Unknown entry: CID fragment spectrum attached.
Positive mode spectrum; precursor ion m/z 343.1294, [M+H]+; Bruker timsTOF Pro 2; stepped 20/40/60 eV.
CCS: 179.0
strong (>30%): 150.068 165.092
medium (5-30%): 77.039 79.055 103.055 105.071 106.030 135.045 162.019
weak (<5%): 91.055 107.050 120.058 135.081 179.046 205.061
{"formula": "C18H18N2O5", "groups": "amide, methoxy, benzene ring, furan", "smiles": "COc1ccc(OC)c(C(C)NC(=O)c2ncoc2-c2ccco2)c1"}
